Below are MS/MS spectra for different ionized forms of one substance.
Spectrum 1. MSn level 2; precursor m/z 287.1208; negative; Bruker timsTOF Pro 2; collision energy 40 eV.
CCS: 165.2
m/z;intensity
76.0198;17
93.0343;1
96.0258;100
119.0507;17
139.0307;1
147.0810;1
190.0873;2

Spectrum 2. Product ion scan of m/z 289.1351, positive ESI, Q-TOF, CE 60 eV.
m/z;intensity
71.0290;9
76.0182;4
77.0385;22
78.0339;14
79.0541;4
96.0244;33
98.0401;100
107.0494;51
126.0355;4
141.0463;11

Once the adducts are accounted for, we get 288.1281 from 287.1208 as [M-H]-, 288.1278 from 289.1351 as [M+H]+.
FORMULA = C16H17FN2O2
FRAGMENTS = from the [M-H]- precursor, 119.0507 C8H7O-, 96.0258 C5H3FN-, 76.0198 C5H2N-
SMILES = CC(CCc1ccc(O)cc1)NC(=O)c1cncc(F)c1
